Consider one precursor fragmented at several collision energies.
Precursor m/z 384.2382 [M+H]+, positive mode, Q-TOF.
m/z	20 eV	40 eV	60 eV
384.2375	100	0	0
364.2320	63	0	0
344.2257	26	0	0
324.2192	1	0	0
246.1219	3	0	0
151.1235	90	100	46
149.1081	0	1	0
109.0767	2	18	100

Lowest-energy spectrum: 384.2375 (C19H29F3N5+) on top. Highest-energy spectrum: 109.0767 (C6H9N2+) on top.
Formula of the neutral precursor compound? C19H28F3N5. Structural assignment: CCCn1nc(C)c(CN(C)CC2CCc3nc(C(F)(F)F)cn3C2)c1C.
